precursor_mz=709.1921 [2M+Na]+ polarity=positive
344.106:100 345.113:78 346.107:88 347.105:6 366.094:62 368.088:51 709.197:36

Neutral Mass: 343.1009
Formula: C16H22ClNO3S
Precursor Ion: C32H44Cl2N2NaO6S2+
Instrument: Bruker timsTOF Pro 2
Collision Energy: stepped 20/40/60 eV
Ccs: 245.8
